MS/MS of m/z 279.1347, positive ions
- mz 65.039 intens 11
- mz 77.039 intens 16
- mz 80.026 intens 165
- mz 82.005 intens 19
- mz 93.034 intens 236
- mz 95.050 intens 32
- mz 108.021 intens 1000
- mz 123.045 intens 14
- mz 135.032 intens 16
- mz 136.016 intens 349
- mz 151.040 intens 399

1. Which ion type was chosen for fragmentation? [M+H]+
2. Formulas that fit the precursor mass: C11H19FN2O5 (-1.4 ppm), C14H18N2O4 (+2.8 ppm), C12H23O5P (-3.2 ppm), C12H23FN2S2 (-4.5 ppm), C14H18F4O (-7.0 ppm); 20 CHNOPSFCl formulas within 10 ppm
3. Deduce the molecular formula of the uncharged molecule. C14H18N2O4
4. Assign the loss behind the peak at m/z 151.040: C6H12N2O
5. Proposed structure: O=C1NCCCN(C(=O)c2cc(O)ccc2OC)C1C
6. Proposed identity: 4-(5-hydroxy-2-methoxybenzoyl)-3-methyl-1,4-diazepan-2-one
7. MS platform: Bruker timsTOF Pro 2
8. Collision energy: 60 eV
9. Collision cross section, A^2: 161.3
